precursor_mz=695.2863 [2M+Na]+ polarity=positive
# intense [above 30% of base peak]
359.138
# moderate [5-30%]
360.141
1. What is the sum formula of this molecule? C20H20N2O3
2. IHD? 12
3. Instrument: Bruker timsTOF Pro 2
4. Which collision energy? 20 eV
5. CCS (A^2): 258.5
